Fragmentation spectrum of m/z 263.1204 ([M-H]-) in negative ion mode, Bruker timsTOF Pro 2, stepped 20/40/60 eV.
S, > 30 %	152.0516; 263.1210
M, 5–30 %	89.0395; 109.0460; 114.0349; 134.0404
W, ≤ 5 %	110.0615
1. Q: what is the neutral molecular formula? C14H17FN2O2
2. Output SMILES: CCN1CC(NC(=O)c2ccc(C)c(F)c2)CC1=O
